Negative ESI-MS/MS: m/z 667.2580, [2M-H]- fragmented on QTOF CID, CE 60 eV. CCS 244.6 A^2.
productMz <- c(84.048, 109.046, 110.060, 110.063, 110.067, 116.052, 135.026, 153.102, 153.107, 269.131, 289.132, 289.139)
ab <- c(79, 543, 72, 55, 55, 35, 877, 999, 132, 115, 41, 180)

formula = C17H19FN2O4
smiles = O=C(Cc1ccccc1F)N1CCN(C(=O)C2(C(=O)O)CC2)CC1
